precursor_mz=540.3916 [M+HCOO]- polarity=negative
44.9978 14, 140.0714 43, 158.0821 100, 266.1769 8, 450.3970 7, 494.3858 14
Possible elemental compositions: C29H53NO5 (+2.1 ppm), C27H50FN5O2 (-2.9 ppm), C28H54N3O2P (-4.0 ppm), C23H54N5O4P (+4.1 ppm); 14 CHNOPSFCl formulas within 5 ppm. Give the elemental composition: C29H53NO5. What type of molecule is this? Amino acids, peptides, and analogues. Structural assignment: CCCCCCCCCCCC(CC1OC(=O)C1CCCCCC)OC(=O)C(CC(C)C)NC=O. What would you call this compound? orlistat. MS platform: Orbitrap ID-X. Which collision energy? stepped or merged NCE 15/20/60.
